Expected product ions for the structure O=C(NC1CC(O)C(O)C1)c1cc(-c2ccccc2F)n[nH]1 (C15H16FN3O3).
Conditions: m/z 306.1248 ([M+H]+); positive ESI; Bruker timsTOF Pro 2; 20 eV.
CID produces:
major (> 30 %) at m/z 189.046 [C10H6FN2O+], 206.073 [C10H9FN3O+], 306.125 [C15H17FN3O3+].
moderate (5–30 %) at m/z 288.115 [C15H15FN3O2+].
minor (≤ 5 %) at m/z 83.049 [C5H7O+], 100.076 [C5H10NO+], 188.063 [C10H7FN3+], 207.056 [C13H7N2O+].
Ion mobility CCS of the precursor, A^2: 174.9
